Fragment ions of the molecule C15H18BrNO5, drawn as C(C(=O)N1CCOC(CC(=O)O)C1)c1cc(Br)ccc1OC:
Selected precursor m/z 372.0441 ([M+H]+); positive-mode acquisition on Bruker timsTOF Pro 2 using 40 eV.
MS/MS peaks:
big peaks (>30%): 168.9654 [C7H6Br+], 198.9758 [C8H8BrO+]
mid-size peaks (5-30%): 86.0606 [C4H8NO+], 120.0580 [C8H8O+], 128.0711 [C6H10NO2+], 146.0821 [C6H12NO3+]
small peaks (<5%): 100.0763 [C5H10NO+]
Ion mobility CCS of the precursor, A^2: 172.7
